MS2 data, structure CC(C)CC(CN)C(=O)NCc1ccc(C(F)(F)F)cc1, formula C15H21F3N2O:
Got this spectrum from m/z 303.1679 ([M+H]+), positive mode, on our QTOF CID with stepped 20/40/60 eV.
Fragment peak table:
minor [up to 5%] | 99.081; 274.142; 286.143
intermediate [5 to 30%] | 81.071; 109.045; 128.107; 303.168
dominant [over 30%] | 159.042; 176.069
